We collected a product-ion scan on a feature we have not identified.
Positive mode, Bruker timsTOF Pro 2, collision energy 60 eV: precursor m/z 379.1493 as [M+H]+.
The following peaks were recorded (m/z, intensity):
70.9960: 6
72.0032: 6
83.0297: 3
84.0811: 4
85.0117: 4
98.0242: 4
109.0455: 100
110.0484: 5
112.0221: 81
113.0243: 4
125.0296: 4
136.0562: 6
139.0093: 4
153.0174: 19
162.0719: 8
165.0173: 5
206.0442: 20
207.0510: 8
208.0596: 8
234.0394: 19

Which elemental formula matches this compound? C19H23FN2O3S. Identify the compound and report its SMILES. Cc1nc(Cc2ccc(F)cc2)sc1C(=O)N(CCC(=O)O)CC(C)C.
